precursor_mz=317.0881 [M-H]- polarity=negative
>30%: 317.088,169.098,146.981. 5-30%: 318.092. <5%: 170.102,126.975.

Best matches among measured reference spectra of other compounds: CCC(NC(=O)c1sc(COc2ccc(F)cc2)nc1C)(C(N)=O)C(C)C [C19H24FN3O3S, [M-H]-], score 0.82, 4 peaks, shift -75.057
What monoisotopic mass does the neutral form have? 318.0947
Formulas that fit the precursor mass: C9H23ClN4O2S2 (+0.9 ppm), C14H17ClF2N2O2 (+2.2 ppm), C9H18Cl2F2N6 (+4.9 ppm), C10H10N10O3 (+5.2 ppm), C10H22O9S (-9.7 ppm); 66 CHNOPSFCl formulas within 10 ppm
Composition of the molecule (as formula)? C14H17ClF2N2O2
Ion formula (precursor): C14H16ClF2N2O2-
Assign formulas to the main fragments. 169.098 C8H13N2O2-, 146.981 C6H2ClF2-, 126.975 C6HClF-
Structure, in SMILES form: CCNC(=O)C(C)(C)CNC(=O)c1cc(F)c(Cl)cc1F
Which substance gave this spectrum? 3-[(4-chloro-2,5-difluorophenyl)formamido]-N-ethyl-2,2-dimethylpropanamide
MS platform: Bruker timsTOF Pro 2
Energy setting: 20 eV
CCS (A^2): 170.5
